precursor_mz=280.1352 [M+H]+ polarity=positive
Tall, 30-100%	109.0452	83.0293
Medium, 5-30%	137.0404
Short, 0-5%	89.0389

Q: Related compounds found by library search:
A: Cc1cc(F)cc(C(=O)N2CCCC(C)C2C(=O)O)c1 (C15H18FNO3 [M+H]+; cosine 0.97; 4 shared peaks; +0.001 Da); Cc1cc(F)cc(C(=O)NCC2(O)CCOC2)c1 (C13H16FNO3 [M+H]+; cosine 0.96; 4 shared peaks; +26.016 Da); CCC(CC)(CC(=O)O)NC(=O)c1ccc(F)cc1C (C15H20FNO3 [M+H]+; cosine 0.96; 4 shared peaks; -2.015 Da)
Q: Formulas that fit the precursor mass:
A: C15H18FNO3 (+3.1 ppm), C11H17N7S (+4.7 ppm), C13H15F2N5 (-5.8 ppm), C12H22FNO3S (-9.0 ppm); 18 CHNOPSFCl formulas within 10 ppm
Q: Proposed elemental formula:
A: C15H18FNO3
Q: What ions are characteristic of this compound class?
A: 109.0452 = fluorobenzyl
Q: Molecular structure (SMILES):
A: Cc1c(F)cccc1C(=O)N1CCC(C(=O)O)C(C)C1
Q: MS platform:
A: Bruker timsTOF Pro 2
Q: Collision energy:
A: 60 eV
Q: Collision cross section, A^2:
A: 161.2
